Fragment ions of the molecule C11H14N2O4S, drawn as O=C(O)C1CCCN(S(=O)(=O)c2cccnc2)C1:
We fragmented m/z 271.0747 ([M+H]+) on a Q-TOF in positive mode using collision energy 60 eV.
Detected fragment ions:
>30%: m/z 79.0425	80.0499	82.0659
5-30%: m/z 67.0426	68.0502	78.0347	96.0449	110.0607	128.0714
<5%: m/z 82.0297	84.0815	95.0377	100.0404	100.0768
